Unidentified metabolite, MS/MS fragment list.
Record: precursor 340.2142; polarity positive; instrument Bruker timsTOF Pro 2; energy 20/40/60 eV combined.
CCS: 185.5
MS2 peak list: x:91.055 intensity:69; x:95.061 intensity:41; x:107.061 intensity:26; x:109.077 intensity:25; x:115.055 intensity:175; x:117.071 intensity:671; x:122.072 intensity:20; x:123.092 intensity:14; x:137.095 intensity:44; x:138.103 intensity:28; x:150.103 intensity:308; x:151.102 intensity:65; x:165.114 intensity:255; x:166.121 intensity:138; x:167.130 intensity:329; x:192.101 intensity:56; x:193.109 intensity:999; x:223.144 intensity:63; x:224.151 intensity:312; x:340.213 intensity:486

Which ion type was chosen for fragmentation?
[M+H]+
Formula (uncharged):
C19H25N5O
Can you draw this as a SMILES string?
Cc1cc(CNC(=O)N(C)C2CCc3ccccc32)nc(N(C)C)n1
